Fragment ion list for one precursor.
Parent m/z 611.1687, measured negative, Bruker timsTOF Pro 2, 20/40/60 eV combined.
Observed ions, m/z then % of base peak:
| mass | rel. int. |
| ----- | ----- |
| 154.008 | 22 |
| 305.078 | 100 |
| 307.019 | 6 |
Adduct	[2M-H]-
Formula	C14H15ClN4O2
Smiles	O=C(NCc1nnc(C2CCOC2)[nH]1)c1cccc(Cl)c1
